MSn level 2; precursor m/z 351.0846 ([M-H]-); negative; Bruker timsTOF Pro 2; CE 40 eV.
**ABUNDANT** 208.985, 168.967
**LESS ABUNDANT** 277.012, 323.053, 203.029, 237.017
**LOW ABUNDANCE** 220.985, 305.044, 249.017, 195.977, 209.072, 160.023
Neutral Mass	352.0915
Precursor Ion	C16H19N2O3S2-
Neutral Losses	C2H4 (ethylene) to 323.053
Formula	C16H20N2O3S2
Smiles	CCOC(=O)C(C)CCc1nc2sc3c(c2c(=O)[nH]1)CCCS3
